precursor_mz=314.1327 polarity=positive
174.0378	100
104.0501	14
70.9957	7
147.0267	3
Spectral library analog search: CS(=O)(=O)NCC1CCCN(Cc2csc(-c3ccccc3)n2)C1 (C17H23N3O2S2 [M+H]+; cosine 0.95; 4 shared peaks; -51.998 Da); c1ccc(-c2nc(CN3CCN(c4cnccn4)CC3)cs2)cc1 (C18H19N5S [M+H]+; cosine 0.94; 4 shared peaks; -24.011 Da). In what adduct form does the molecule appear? [M+H]+. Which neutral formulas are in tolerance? C17H19N3OS (+1.7 ppm), C15H21FNO3P (+3.6 ppm), C22H16FN (-4.0 ppm), C14H23N3OS2 (-9.0 ppm); 36 CHNOPSFCl formulas within 10 ppm. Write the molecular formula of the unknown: C17H19N3OS. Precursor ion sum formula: C17H20N3OS+. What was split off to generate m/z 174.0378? C7H12N2O. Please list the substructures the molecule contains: amide; tertiary amine; benzene ring; thiazole. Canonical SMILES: O=C(NC1CN(Cc2csc(-c3ccccc3)n2)C1)C1CC1. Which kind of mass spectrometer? Bruker timsTOF Pro 2. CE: 40 eV. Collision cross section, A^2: 176.7.
